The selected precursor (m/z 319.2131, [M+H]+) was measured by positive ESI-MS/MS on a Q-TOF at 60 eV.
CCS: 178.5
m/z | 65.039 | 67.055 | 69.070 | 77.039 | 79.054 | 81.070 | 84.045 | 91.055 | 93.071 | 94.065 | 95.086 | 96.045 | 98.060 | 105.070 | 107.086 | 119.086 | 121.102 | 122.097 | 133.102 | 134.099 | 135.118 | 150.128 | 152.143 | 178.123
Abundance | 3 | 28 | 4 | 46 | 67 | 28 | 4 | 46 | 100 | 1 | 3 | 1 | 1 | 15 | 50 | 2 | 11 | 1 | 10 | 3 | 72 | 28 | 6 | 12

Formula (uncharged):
C17H26N4O2
Assigned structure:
CCC(NC(=O)N1CC2CC3CC(C2)CC1C3)c1noc(C)n1
